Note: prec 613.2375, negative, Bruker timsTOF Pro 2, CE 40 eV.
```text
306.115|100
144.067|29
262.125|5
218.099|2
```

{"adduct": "[2M-H]-", "formula": "C16H18FNO4", "smiles": "CC1CN(C(=O)C2CCc3cc(F)ccc32)CC(C(=O)O)O1"}
